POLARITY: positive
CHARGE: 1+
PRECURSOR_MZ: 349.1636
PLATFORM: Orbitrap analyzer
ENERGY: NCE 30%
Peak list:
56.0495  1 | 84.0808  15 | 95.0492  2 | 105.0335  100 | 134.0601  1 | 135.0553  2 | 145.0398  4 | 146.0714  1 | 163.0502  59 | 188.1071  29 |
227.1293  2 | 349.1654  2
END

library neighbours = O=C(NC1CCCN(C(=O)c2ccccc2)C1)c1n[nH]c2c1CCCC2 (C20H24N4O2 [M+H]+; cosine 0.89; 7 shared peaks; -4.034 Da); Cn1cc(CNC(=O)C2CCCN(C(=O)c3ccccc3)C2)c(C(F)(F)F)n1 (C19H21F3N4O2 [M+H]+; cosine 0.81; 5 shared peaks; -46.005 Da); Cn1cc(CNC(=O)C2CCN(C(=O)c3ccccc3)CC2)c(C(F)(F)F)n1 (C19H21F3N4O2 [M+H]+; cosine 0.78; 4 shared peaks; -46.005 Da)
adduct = [M+Na]+
candidate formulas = C9H24FN8O2P (0.0 ppm), C18H22N4O2 (+0.3 ppm), C10H24ClFN8O (-0.6 ppm), C15H26ClF3N2 (+2.2 ppm), C10H26N6O4S (+2.3 ppm); 16 CHNOPSFCl formulas within 5 ppm
formula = C18H22N4O2
precursor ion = C18H22N4NaO2+
